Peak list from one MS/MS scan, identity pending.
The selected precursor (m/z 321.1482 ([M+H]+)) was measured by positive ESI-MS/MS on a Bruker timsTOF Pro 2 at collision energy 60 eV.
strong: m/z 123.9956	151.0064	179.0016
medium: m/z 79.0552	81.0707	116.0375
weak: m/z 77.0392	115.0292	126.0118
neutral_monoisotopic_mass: 320.1404
Which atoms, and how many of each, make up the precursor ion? C16H22ClN4O+
What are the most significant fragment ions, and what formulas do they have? 179.0016 C8H4ClN2O+; 151.0064 C7H4ClN2+; 116.0375 C7H4N2+; 81.0707 C6H9+; 79.0552 C6H7+
Assign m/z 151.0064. C7H4ClN2+
For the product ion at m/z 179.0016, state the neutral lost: C8H18N2
Top-ranked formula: C16H21ClN4O
rdbe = 8
Q: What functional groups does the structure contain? amide, tertiary amine, pyridine, imidazole, aryl chloride
Connectivity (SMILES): CN(C)C1CCC(NC(=O)c2ncc3cc(Cl)ccn23)CC1
